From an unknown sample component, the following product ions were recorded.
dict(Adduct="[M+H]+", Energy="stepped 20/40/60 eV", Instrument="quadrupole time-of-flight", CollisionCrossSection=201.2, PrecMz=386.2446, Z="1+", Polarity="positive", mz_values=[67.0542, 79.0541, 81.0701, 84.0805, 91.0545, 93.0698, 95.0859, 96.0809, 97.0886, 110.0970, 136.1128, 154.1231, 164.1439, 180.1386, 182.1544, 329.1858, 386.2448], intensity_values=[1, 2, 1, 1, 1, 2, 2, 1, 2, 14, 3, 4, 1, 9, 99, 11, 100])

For [M+H]+ the neutral molecule weighs 386.2446 - 1.0073 = 385.2373.
Accurate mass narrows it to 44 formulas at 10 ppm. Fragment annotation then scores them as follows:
C22H31N3O3 +2.0 ppm, 100%
C17H32ClN7O +4.2 ppm, 100%
C16H32N7O2P +4.7 ppm, 100%
Coverage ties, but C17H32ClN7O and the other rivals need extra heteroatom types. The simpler C22H31N3O3 is right (+2.0 ppm; RDBE 9).
Fragments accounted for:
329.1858 C19H25N2O3+, loss of C3H7N
182.1544 C11H20NO+, loss of C11H12N2O2
180.1386 C11H18NO+, loss of C11H14N2O2
154.1231 C9H16NO+, loss of C13H16N2O2
136.1128 C9H14N+, loss of C13H18N2O3
110.0970 C7H12N+, loss of C15H20N2O3
Fragment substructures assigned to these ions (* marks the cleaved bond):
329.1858 *C(=O)c1cccc(NC(=O)CN2CCCC(CC3CCOC3)C2)c1
182.1544 *CN1CCCC(CC2CCOC2)C1
180.1386 *CN1CCCC(CC2CCOC2)C1
110.0970 *CC1CCCN(C*)C1
Everything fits O=C(CN1CCCC(CC2CCOC2)C1)Nc1cccc(C(=O)NC2CC2)c1, a C22H31N3O3 molecule.
